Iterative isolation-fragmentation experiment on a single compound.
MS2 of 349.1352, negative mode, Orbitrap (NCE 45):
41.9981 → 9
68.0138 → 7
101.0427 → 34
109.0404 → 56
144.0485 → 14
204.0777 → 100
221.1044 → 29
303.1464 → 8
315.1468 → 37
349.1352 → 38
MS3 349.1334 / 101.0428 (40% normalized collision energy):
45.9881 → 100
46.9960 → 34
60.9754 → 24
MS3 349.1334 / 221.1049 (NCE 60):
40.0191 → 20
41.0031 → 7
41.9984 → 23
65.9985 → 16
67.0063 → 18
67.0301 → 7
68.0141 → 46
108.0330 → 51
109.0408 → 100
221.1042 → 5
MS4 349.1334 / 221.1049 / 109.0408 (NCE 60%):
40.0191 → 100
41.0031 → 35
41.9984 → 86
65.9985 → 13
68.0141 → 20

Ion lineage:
C16H21N4O3S-, minus C11H12N4O3 gives C5H9S-
C16H21N4O3S-, minus C6H8OS gives C10H13N4O2-, minus C5H8N2O gives C5H5N2O-
Question: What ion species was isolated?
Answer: [M-H]-
Question: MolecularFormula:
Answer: C16H22N4O3S
Question: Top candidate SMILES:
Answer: Cc1nc(C(=O)N2CCC(NC(=O)C3CCCSC3)C2)cc(=O)[nH]1
